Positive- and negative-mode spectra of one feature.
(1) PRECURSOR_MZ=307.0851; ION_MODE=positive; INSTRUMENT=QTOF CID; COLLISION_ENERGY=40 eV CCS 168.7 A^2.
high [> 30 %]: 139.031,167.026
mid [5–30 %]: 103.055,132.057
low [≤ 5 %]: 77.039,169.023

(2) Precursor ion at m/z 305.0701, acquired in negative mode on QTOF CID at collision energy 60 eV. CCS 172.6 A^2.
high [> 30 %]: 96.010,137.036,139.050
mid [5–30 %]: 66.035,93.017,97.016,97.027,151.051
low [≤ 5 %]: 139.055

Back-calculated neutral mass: 306.0778 from 307.0851 as [M+H]+, 306.0774 from 305.0701 as [M-H]-.
Formula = C15H15ClN2O3
Fragments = from the [M-H]- precursor, 151.051 C7H7N2O2-, 139.050 C6H7N2O2-, 137.036 C6H5N2O2-, 96.010 C4H2NO2-, 66.035 C4H4N-
Smiles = O=C1NC(=O)C2CN(Cc3cc(Cl)cc4c3OCC4)CC12
